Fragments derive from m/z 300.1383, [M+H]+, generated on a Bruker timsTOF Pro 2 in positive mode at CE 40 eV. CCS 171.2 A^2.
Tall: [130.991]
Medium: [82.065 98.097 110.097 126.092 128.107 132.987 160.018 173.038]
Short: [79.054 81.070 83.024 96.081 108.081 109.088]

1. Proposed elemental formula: C13H21N3O3S
2. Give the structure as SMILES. CC(C)n1cc(S(=O)(=O)N2CCC3(CCOC3)C2)cn1
3. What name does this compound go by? 7-{[1-(propan-2-yl)-1H-pyrazol-4-yl]sulfonyl}-2-oxa-7-azaspiro[4.4]nonane
